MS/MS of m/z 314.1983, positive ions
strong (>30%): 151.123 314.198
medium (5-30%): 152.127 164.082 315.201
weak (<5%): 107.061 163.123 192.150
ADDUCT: [M+H]+
NEUTRAL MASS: 313.1903
CANDIDATE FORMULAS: C17H23N5O (+2.4 ppm), C12H23F4N5 (+6.6 ppm), C13H29ClFN3O2 (-7.1 ppm), C14H29F2NO2S (+7.4 ppm); 16 CHNOPSFCl formulas within 10 ppm
FORMULA: C17H23N5O
PRECURSOR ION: C17H24N5O+
FRAGMENTS: 164.082 C8H10N3O+; 151.123 C9H15N2+
NAME: 2-[1-methyl-2-(propan-2-yl)-1H,4H,5H,6H,7H-imidazo[4,5-c]pyridin-5-yl]-N-(pyridin-3-yl)acetamide
SMILES: CC(C)c1nc2c(n1C)CCN(CC(=O)Nc1cccnc1)C2
INSTRUMENT: Bruker timsTOF Pro 2
COLLISION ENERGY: 20 eV
CCS: 176.9
